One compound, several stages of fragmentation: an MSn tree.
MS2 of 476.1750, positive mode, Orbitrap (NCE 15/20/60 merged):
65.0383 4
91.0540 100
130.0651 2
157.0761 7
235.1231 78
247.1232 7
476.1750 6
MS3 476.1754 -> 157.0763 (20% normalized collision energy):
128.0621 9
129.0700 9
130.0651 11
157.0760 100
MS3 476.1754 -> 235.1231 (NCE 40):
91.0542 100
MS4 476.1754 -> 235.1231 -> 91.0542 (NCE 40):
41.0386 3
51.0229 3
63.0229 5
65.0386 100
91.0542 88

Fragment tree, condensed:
C25H26N5O3S+ -(C15H17N3O3S)-> C10H9N2+
C25H26N5O3S+ -(C9H11N3O3S)-> C16H15N2+ -(C9H8N2)-> C7H7+
Which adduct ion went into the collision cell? [M+H]+. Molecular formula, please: C25H25N5O3S. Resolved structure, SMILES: c1ccc(Cn2cc(CNC(=O)NCc3cccc(S(N)(=O)=O)c3)c(-c3ccccc3)n2)cc1.
